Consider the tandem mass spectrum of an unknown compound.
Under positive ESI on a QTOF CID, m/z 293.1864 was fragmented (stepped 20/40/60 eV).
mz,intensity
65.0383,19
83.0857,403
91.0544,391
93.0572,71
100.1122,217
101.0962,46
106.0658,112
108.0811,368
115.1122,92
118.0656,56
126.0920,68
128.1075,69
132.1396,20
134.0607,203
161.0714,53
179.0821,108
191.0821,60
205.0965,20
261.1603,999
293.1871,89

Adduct [M+H]+ -> M = 293.1864 - 1.0073 = 292.1791 Da
The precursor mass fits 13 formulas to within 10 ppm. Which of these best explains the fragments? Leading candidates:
C9H24N8OS -0.9 ppm, 75%
C16H24N2O3 +1.5 ppm, 99%
C10H25N6O2P +5.0 ppm, 71%
C9H21FN8O2 +6.8 ppm, 73%
The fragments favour C16H24N2O3 (+1.5 ppm; RDBE 6).
Explaining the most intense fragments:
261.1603 C15H21N2O2+, loss of methanol (CH4O)
134.0607 C8H8NO+, loss of C8H17NO2
108.0811 C7H10N+, loss of C9H15NO3
106.0658 C7H8N+, loss of C9H17NO3
100.1122 C6H14N+, loss of C10H11NO3
91.0544 C7H7+, loss of C9H18N2O3
83.0857 C6H11+, loss of C10H14N2O3
These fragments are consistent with N-(1-methoxyhexan-2-yl)-N'-(2-methylphenyl)ethanediamide, C16H24N2O3 (Cc1ccccc1NC(=O)C(=O)NC(CCCC)COC).
